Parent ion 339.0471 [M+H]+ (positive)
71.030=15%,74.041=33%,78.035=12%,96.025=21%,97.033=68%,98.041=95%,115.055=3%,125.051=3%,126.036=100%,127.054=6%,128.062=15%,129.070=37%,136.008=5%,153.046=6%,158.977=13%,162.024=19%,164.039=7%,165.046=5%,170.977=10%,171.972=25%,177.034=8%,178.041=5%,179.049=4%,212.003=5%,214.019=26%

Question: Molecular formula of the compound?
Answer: C16H13Cl2FN2O
Question: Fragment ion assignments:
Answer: 171.972 C7H4Cl2N+, 129.070 C10H9+, 126.036 C6H5FNO+, 98.041 C5H5FN+, 97.033 C5H4FN+
Question: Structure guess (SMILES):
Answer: O=C(c1cncc(F)c1)N1CCCC1c1ccc(Cl)c(Cl)c1
Question: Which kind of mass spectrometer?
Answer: Bruker timsTOF Pro 2
Question: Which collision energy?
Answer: 60 eV
Question: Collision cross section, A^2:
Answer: 172.8
